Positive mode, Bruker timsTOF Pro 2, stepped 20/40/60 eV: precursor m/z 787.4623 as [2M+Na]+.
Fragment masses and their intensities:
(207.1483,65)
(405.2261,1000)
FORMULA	C22H30N4O2
FRAGMENTS	405.2261 C22H30N4NaO2+; 207.1483 C12H19N2O+
RDBE	10
SMILES	CC1CN(C2CCOCC2)CCN1C(=O)NCCc1ccc2ccccc2n1
